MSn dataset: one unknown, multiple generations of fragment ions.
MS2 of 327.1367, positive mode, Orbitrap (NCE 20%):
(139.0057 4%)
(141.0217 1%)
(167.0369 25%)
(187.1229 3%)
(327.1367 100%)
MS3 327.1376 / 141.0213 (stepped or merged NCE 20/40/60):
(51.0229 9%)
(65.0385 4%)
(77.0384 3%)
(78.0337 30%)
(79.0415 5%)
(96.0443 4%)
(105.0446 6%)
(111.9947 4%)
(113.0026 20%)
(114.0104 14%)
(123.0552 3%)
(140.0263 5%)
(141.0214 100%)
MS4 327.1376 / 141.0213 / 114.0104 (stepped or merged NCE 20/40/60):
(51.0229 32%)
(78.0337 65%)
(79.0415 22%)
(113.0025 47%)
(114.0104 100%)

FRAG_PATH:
C18H20ClN4+, minus C12H14N2 gives C6H6ClN2+, minus CHN gives C5H5ClN+
Which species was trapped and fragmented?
[M+H]+
Molecular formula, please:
C18H19ClN4
Tentative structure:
Clc1cnccc1N1CC(n2c(C(C)C)nc3ccccc32)C1
